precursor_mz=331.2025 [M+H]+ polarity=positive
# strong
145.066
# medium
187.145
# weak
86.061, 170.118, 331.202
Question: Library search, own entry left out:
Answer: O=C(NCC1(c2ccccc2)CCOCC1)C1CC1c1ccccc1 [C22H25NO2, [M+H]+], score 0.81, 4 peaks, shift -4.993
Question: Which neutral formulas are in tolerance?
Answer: C14H29F3N2OS (-0.1 ppm), C17H31O4P (-2.3 ppm), C19H26N2O3 (+2.7 ppm), C17H28F2N2S (+3.3 ppm), C14H26F4N2O2 (+6.6 ppm); 25 CHNOPSFCl formulas within 10 ppm
Question: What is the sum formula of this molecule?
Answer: C19H26N2O3
Question: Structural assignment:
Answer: CC(NC(=O)CCCNC(=O)C(C)(C)C)c1cc2ccccc2o1
Question: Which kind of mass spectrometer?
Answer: Bruker timsTOF Pro 2
Question: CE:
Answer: 20 eV
Question: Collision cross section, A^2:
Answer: 190.9
